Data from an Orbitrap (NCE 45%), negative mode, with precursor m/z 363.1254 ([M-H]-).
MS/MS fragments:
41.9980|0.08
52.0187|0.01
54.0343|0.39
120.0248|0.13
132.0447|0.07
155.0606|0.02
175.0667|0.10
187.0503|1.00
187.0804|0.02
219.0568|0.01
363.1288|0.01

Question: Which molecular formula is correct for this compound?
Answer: C20H17FN4O2
Question: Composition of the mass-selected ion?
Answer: C20H16FN4O2-
Question: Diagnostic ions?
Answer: 41.9980 = cyanate
Question: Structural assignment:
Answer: Cn1nc(-c2ccc(F)cc2)cc1C(=O)Nc1ccc2c(c1)C(=O)NCC2
